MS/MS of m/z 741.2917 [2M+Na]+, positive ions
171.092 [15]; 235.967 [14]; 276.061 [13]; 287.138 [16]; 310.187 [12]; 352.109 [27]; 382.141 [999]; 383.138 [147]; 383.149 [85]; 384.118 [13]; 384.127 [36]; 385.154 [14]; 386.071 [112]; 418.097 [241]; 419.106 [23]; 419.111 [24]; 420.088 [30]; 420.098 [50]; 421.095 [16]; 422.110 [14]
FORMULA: C15H25N3O5S
PRECURSOR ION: C30H50N6NaO10S2+
FRAGMENTS: 382.141 C15H25N3NaO5S+
GROUPS: amide; sulfonamide; piperazine
SMILES: O=C(NC1CC1)C(=O)N1CCN(S(=O)(=O)CC2CCCCO2)CC1
INSTRUMENT: Bruker timsTOF Pro 2
COLLISION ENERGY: 60 eV
CCS: 265.2
